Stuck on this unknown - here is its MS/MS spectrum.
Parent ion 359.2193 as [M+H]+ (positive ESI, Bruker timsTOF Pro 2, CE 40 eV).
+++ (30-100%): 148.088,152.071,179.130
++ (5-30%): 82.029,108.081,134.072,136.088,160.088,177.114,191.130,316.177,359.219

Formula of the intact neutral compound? C18H26N6O2
Annotated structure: CCCc1onc(C)c1C(=O)N1CC2(CN(C)CC2c2nnc(C)[nH]2)C1
